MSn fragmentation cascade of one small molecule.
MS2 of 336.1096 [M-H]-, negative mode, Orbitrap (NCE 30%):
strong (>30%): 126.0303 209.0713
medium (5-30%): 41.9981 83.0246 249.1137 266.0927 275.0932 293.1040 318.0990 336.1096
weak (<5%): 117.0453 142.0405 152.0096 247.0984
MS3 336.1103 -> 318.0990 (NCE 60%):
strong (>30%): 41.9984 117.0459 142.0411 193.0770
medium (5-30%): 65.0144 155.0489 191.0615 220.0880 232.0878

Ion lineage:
C17H14N5O3- -(H2O)-> C17H12N5O2-
Give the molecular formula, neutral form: C17H15N5O3. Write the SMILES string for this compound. c1cccc(Nc2ccccc2NC(=O)c2[nH]c(=O)[nH]c(=O)c2N)c1.
